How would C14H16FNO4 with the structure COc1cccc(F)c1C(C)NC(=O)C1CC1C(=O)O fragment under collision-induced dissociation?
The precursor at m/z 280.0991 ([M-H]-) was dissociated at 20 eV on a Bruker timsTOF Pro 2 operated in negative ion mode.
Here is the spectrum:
280.0995:40[C14H15FNO4-] 160.0557:2[C10H7FN-] 142.0513:100[C6H8NO3-] 137.0412:49[C8H6FO-] 111.0241:6 110.0263:6 95.0307:7[C6H4F-]
